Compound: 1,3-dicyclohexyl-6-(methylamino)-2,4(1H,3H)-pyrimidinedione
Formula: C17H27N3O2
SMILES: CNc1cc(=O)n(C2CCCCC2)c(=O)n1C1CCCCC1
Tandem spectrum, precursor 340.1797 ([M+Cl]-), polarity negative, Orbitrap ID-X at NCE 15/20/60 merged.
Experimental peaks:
strong (>30%): 304.203 [C17H26N3O2-] 340.181
medium (5-30%): 222.124 179.118 122.097 54.034
